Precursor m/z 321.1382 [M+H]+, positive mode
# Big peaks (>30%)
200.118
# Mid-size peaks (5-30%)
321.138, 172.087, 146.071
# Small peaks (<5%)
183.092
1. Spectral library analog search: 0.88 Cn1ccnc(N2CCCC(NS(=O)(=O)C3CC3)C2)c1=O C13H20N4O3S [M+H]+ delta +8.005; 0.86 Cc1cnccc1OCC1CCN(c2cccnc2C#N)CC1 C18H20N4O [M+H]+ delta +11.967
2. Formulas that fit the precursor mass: C15H20N4O2S (+0.7 ppm), C14H22ClFN2O3 (+2.0 ppm), C13H22FN2O4P (+2.5 ppm), C12H21FN4O3S (-2.9 ppm); 24 CHNOPSFCl formulas within 5 ppm
3. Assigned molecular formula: C15H20N4O2S
4. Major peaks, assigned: 200.118 C12H14N3+, 172.087 C10H10N3+, 146.071 C8H8N3+
5. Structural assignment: Cc1ccc(C#N)c(N2CCCC(NS(=O)(=O)C3CC3)C2)n1
6. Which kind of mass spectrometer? Orbitrap ID-X
7. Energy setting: NCE 30
